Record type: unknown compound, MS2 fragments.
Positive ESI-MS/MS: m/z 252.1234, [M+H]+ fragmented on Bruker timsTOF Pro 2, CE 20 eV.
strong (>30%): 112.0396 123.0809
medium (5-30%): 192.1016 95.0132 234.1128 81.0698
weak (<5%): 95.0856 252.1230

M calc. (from [M+H]+): 252.1234 - 1.0073 = 251.1161 Da
The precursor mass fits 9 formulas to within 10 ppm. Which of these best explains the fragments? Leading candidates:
C13H17NO4 +1.5 ppm, 100%
C11H19F2NOS +2.3 ppm, 33%
C7H18N5O3P +5.6 ppm, 92%
C11H14FN5O -8.4 ppm, 34%
Taking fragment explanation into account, C13H17NO4 ranks highest (+1.5 ppm; RDBE 6).
Product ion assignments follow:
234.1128 C13H16NO3+, loss of water (H2O)
192.1016 C11H14NO2+, loss of acetic acid (C2H4O2)
123.0809 C8H11O+, loss of C5H7NO3
112.0396 C5H6NO2+, loss of C8H12O2
95.0856 C7H11+, loss of C6H7NO4
95.0132 C5H3O2+, loss of C8H15NO2
81.0698 C6H9+, loss of C7H9NO4
Identified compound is 2-[1-(furan-2-amido)cyclohexyl]acetic acid; C13H17NO4; O=C(O)CC1(NC(=O)c2ccco2)CCCCC1
